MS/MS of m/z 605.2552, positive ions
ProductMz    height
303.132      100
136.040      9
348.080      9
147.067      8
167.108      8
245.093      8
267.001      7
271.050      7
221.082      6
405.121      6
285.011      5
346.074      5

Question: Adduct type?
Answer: [2M+H]+
Question: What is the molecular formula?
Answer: C14H17F3N2O2
Question: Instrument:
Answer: Bruker timsTOF Pro 2
Question: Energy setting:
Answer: 40 eV
Question: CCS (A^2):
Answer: 228.2
